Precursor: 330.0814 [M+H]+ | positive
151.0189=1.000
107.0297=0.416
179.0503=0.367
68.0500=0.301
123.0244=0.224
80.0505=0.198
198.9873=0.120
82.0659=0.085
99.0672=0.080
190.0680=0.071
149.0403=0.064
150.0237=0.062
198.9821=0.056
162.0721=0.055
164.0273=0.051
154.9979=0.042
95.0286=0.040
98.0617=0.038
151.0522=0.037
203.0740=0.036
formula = C14H16FNO5S
precursor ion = C14H17FNO5S+
smiles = c1c(S(=O)(=O)N2CC(OC)CC2CO)oc2ccc(F)cc12
name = [(2S,4R)-1-[(5-fluoro-1-benzofuran-2-yl)sulfonyl]-4-methoxypyrrolidin-2-yl]methanol
instrument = Bruker timsTOF Pro 2
collision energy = 40 eV
ccs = 166.5
